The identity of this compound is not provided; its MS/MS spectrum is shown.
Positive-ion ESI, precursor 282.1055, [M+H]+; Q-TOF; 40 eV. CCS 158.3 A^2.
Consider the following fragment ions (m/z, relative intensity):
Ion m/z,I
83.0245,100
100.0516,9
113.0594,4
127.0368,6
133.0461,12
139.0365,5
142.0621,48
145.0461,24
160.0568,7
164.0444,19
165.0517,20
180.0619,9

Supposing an [M+H]+ ion, M works out to 282.1055 - 1.0073 = 281.0982 Da.
We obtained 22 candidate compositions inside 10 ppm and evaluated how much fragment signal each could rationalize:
C8H19N5O2S2 +0.7 ppm, 86%
C13H13F2N3O2 +2.3 ppm, 100%
C8H16FN5O3S +8.7 ppm, 76%
Fragments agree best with C13H13F2N3O2, which has 8 rings plus double bonds and a +2.3 ppm error.
Peak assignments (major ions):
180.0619 C10H8F2N+, loss of C3H6N2O2
165.0517 C10H7F2+, loss of C3H7N3O2
142.0621 C5H8N3O2+, loss of C8H6F2
100.0516 C3H6N3O+, loss of C10H8F2O
83.0245 C3H3N2O+, loss of C10H11F2NO
All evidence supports C13H13F2N3O2 with the connectivity Cc1nnc(N2CC(O)CC2c2cc(F)ccc2F)o1.
